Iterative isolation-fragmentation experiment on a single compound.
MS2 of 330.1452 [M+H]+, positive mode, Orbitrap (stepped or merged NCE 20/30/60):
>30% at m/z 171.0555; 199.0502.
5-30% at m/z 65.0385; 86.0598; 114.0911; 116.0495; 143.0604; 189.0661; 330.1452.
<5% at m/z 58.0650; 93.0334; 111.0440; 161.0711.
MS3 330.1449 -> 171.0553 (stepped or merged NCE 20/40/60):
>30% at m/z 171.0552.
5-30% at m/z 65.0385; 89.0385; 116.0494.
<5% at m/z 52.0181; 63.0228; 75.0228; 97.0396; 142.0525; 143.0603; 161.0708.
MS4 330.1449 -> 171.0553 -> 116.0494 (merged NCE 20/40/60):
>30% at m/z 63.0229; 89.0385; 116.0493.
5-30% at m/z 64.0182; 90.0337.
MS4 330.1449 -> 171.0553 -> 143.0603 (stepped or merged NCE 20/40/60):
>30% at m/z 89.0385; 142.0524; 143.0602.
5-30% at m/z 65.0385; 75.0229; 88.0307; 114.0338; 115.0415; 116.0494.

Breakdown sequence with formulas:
C17H20N3O4+ -(C7H13NO3)-> C10H7N2O+ -(C2HNO)-> C8H6N+
C17H20N3O4+ -(C7H13NO3)-> C10H7N2O+ -(CO)-> C9H7N2+
FORMULA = C17H19N3O4
SMILES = O=C(c1cccc(Oc2cnccn2)c1)N1CCOCC1CCO
